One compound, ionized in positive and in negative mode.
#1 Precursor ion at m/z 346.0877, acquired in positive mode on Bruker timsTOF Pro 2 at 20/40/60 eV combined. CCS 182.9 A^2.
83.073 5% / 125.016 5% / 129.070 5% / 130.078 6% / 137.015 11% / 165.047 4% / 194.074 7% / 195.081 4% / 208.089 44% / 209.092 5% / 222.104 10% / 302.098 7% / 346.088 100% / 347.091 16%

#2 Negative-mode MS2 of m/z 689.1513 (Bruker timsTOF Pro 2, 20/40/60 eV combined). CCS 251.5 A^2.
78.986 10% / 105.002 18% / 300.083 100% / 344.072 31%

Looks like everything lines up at 345.0804 from 346.0877 as [M+H]+; 345.0793 from 689.1513 as [2M-H]- neutral.
formula	C15H20ClNO4S
fragments	from the [2M-H]- precursor, 344.072 C15H19ClNO4S-, 300.083 C14H19ClNO2S-, 105.002 C3H5O2S-, 78.986 CH3O2S-
smiles	C1CC(c2ccc(Cl)cc2)CCN1CCS(=O)(=O)CC(=O)O
